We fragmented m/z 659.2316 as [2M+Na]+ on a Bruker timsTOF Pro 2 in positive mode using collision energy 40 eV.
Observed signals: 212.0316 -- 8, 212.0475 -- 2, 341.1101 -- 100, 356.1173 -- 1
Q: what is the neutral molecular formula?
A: C16H18N2O5
Q: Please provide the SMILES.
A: CC(COC)(CC(=O)O)NC(=O)c1cc2ccccc2c(=O)[nH]1
